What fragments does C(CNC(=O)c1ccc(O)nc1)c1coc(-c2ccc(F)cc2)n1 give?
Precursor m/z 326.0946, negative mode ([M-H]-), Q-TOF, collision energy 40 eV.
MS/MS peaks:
+++ (30-100%):
94.031
++ (5-30%):
205.079 [C11H10FN2O-] 149.036 137.036 135.021 [C6H3N2O2-] 119.025 [C6H3N2O-] 93.022 [C5H3NO-]
+ (0-5%):
326.094 [C17H13FN3O3-] 135.026 121.017 [C6H3NO2-]
CCS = 185.1
